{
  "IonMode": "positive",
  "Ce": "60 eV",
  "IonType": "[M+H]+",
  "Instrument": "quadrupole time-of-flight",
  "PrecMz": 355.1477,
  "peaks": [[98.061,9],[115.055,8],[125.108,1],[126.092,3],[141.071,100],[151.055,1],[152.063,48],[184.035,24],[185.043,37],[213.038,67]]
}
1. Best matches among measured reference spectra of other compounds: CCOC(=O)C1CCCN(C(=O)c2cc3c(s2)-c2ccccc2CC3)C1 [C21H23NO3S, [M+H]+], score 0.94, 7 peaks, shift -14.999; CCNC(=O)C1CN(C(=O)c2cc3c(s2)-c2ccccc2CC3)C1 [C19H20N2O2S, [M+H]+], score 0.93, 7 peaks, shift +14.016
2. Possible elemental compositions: C20H22N2O2S (+0.6 ppm), C10H20F2N8O2S (+1.8 ppm), C19H27ClO2S (-4.5 ppm), C12H27ClN6S2 (-6.5 ppm); 76 CHNOPSFCl formulas within 10 ppm
3. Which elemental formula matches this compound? C20H22N2O2S
4. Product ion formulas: 213.038 C13H9OS+; 185.043 C12H9S+; 184.035 C12H8S+
5. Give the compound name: N-[3-(2-oxopyrrolidin-1-yl)propyl]-4H,5H-naphtho[1,2-b]thiophene-2-carboxamide
6. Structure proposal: O=C(NCCCN1CCCC1=O)c1cc2c(s1)-c1ccccc1CC2
